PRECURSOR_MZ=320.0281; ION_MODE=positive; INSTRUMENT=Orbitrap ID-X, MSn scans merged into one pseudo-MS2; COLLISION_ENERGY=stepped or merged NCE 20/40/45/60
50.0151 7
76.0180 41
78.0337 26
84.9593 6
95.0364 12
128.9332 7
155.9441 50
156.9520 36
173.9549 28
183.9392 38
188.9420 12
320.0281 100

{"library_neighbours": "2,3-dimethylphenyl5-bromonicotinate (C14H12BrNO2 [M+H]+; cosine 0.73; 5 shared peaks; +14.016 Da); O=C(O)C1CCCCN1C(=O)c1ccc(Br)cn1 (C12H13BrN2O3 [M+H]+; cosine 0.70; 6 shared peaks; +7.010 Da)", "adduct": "[M+H]+", "neutral_mass": "319.0208", "formula": "C15H14BrNO2", "precursor_ion": "C15H15BrNO2+", "fragments": "183.9392 C6H3BrNO+; 173.9549 C5H5BrNO+; 156.9520 C5H4BrN+; 155.9441 C5H3BrN+; 95.0364 C5H5NO+; 78.0337 C5H4N+; 76.0180 C5H2N+", "smiles": "CCc1ccc(C)c(OC(=O)c2cncc(Br)c2)c1", "name": "5-ethyl-2-methylphenyl5-bromonicotinate"}
